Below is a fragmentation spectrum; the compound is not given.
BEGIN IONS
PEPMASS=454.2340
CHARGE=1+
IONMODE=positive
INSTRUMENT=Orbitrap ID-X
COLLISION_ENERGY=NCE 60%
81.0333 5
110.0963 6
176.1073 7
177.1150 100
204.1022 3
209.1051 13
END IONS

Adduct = [M+H]+
Precursor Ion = C25H32N3O5+
Formula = C25H31N3O5
Rdbe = 12
Class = Organoheterocyclic compounds / Azoles
Name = Cenerimod
Smiles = CCc1cc(-c2noc(-c3cc(OC)nc(C4CCCC4)c3)n2)cc(C)c1OCC(O)CO
